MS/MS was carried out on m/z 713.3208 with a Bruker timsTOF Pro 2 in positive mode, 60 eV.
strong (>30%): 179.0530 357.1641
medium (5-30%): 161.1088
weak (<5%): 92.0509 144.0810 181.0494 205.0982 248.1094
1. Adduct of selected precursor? [2M+H]+
2. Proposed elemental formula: C20H24N2O2S
3. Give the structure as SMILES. CC1CCc2c(C(=O)N3CCC(OCc4ccncc4)C3)csc2C1
